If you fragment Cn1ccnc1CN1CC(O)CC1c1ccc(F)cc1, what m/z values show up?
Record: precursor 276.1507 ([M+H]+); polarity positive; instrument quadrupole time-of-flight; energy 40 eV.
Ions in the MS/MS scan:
# INTENSE (over 30%)
95.0607 [C5H7N2+] / 109.0453 [C7H6F+]
# MODERATE (5 to 30%)
83.0602 [C4H7N2+] / 147.0608 [C10H8F+] / 149.0767 [C10H10F+] / 176.0876 [C11H11FN+] / 194.0981 [C11H13FNO+]
# FAINT (up to 5%)
127.0544 [C10H7+] / 135.0602 [C9H8F+] / 159.0609 [C11H8F+] / 164.0874 [C10H11FN+]
CCS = 163.0
